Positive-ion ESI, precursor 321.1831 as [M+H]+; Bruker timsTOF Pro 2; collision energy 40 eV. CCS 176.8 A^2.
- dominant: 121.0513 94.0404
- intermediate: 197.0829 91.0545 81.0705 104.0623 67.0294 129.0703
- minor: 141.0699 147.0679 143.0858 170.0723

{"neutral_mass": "320.1749", "precursor_ion": "C18H21N6+", "fragments": "141.0699 C11H9+; 129.0703 C10H9+; 104.0623 C8H8+; 91.0545 C7H7+; 81.0705 C6H9+", "diagnostic_ions": "91.0545 = benzyl/tropylium", "formula": "C18H20N6", "rdbe": "12", "groups": "aniline nitrogen, benzene ring", "smiles": "c1ccc(C2N(c3nccn4nnnc34)CC23CCCCC3)cc1", "name": "1-phenyl-2-{[1,2,3,4]tetrazolo[1,5-a]pyrazin-8-yl}-2-azaspiro[3.5]nonane"}
